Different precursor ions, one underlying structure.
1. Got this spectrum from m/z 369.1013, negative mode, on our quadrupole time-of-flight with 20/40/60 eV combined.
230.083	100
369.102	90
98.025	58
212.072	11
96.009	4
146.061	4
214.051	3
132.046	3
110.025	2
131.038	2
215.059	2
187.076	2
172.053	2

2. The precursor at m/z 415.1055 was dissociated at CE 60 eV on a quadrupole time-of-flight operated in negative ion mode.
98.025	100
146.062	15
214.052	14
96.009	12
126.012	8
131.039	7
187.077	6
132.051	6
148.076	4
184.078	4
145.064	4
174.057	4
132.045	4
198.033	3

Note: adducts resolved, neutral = 370.1086 from 369.1013 as [M-H]-, 370.1073 from 415.1055 as [M+HCOO]-.
Which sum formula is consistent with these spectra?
C20H19ClN2O3
Identify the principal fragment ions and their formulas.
from the [M-H]- precursor, 230.083 C13H12NO3-; 212.072 C13H10NO2-; 146.061 C9H8NO-; 98.025 C4H4NO2-; 96.009 C4H2NO2-
Structure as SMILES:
O=C(C1CC(=O)N(c2ccccc2Cl)C1)N1CCc2c(O)cccc2C1
